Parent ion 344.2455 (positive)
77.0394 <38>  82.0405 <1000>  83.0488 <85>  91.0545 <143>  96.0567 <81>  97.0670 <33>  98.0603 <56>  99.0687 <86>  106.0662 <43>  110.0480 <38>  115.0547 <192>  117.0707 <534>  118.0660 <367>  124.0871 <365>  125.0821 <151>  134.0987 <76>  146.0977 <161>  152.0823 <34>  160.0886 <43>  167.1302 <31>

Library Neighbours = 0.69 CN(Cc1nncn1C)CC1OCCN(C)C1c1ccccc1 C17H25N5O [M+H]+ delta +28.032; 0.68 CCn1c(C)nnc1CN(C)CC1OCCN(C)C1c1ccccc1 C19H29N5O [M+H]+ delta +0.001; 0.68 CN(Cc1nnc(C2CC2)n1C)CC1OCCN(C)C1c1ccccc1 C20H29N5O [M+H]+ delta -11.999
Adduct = [M+H]+
Formula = C19H29N5O
Diagnostic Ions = 91.0545 = benzyl/tropylium
Smiles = CC(C)n1ncnc1CN(C)CC1OCCN(C)C1c1ccccc1
Instrument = Bruker timsTOF Pro 2
Collision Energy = 60 eV
Ccs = 183.4
